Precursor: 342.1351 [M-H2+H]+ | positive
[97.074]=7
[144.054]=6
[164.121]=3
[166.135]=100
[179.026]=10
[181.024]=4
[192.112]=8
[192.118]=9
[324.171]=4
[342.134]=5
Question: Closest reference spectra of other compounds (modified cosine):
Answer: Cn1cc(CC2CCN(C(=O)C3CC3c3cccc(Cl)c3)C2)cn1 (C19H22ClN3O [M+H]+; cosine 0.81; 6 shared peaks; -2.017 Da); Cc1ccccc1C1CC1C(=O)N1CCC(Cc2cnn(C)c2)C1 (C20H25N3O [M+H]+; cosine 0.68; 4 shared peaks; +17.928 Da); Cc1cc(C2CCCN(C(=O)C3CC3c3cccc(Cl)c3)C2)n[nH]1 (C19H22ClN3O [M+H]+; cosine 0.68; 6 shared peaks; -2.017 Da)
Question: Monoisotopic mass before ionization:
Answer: 343.1451
Question: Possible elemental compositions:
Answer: C13H27Cl2N3O3 (+1.5 ppm), C11H23ClFN5O4 (+3.5 ppm), C19H22ClN3O (-4.9 ppm); 50 CHNOPSFCl formulas within 10 ppm
Question: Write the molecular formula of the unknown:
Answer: C19H22ClN3O
Question: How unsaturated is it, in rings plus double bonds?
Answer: 10
Question: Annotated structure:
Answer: Cn1cc(CC2CCN(C(=O)C3CC3c3ccc(Cl)cc3)C2)cn1
Question: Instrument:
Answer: Bruker timsTOF Pro 2
Question: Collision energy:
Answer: 20 eV
